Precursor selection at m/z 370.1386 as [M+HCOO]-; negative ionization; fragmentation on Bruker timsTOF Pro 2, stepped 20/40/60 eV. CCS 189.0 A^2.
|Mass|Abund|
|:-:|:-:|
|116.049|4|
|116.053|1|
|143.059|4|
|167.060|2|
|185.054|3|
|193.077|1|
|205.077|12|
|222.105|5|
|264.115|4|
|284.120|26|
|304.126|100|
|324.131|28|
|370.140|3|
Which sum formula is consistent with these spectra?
C16H18F3N3O
Assigned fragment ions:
324.131 C16H17F3N3O-; 304.126 C16H16F2N3O-; 284.120 C16H15FN3O-; 116.049 C8H6N-
Can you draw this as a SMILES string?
CC(=O)NC1CCC(C(F)(F)F)N(Cc2cccc(C#N)c2)C1
